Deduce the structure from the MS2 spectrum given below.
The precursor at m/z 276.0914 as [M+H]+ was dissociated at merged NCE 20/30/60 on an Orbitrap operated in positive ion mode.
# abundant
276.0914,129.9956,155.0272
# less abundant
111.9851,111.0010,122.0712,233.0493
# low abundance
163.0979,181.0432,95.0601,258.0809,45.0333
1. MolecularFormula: C12H13N5OS
2. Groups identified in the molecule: amide, aniline nitrogen, piperazine, thiazole, pyrimidine
3. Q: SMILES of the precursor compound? O=C(c1cscn1)N1CCN(c2ncccn2)CC1
